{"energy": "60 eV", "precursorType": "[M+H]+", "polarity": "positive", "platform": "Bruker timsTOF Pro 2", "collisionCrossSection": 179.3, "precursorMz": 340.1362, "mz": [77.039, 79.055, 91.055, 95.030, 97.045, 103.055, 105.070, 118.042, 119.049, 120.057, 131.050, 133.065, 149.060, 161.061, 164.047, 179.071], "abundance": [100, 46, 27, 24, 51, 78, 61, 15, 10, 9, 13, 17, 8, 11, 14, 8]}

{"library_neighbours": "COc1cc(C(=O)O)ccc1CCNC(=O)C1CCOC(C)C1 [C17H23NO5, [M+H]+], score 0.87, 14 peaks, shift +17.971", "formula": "C17H19F2NO4", "fragments": "164.047 C9H8O3+; 149.060 C9H9O2+; 120.057 C8H8O+; 119.049 C8H7O+; 118.042 C8H6O+; 103.055 C8H7+", "name": "4-[2-({1,1-difluorospiro[2.3]hexan-5-yl}formamido)ethyl]-3-methoxybenzoic acid", "smiles": "COc1cc(C(=O)O)ccc1CCNC(=O)C1CC2(C1)CC2(F)F"}
